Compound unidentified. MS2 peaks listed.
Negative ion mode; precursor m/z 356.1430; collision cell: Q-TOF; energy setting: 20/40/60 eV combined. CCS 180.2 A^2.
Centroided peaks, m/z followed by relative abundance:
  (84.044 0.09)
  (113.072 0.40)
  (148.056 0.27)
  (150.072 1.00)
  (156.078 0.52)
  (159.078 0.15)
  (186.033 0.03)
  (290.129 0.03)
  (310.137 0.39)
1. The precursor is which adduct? [M+HCOO]-
2. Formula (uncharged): C15H19F2N3O2
3. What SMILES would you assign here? CC(=O)NC1CN(C(=O)NCC(C)c2ccc(F)cc2F)C1
4. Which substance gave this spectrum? N-[2-(2,4-difluorophenyl)propyl]-3-acetamidoazetidine-1-carboxamide
